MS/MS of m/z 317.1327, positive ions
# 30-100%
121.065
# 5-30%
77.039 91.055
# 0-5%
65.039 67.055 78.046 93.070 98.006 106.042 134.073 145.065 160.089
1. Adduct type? [M+H]+
2. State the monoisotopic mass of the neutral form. 316.1245
3. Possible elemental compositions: C17H20N2O2S (+2.8 ppm), C12H21ClN6S (+5.5 ppm), C22H20S (-10.0 ppm); 53 CHNOPSFCl formulas within 10 ppm
4. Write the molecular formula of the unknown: C17H20N2O2S
5. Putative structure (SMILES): COc1cccc(C2(C(=O)NCc3nccs3)CCCC2)c1
6. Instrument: Bruker timsTOF Pro 2
7. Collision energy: 60 eV
8. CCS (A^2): 176.6
